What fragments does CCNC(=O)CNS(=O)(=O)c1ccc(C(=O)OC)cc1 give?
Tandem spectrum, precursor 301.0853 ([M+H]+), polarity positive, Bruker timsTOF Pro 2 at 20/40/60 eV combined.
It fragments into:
       m/e   Int. (%) annotation
--------------------------------
    75.023         54      C6H3+
    77.038         26      C6H5+
    85.076         15    C4H9N2+
   103.018         70     C7H3O+
   119.013         50    C7H3O2+
   120.021         38    C7H4O2+
   135.045        100    C8H7O2+
   151.993         13   C7H4O2S+
   163.050         23
   183.011         72   C8H7O3S+
   199.006         32   C8H7O4S+
   228.033         22 C9H10NO4S+
